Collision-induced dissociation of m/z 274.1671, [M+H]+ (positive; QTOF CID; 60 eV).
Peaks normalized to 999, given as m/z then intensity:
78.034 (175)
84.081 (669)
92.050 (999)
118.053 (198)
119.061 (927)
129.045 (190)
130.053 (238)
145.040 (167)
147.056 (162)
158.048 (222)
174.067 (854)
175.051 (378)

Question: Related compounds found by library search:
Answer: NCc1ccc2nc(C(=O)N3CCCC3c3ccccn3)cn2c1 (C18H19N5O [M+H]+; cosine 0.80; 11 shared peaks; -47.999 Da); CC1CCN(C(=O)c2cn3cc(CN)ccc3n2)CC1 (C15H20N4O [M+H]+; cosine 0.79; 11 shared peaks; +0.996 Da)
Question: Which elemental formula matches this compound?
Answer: C14H19N5O
Question: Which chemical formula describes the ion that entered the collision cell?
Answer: C14H20N5O+
Question: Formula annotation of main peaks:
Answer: 174.067 C9H8N3O+; 130.053 C8H6N2+; 129.045 C8H5N2+; 119.061 C7H7N2+; 118.053 C7H6N2+; 92.050 C6H6N+; 84.081 C5H10N+; 78.034 C5H4N+
Question: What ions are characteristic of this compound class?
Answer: 84.081 = tetrahydropyridinium (piperidine type)
Question: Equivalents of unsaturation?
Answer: 8
Question: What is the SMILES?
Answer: NCc1ccc2nc(C(=O)NC3CCCNC3)cn2c1
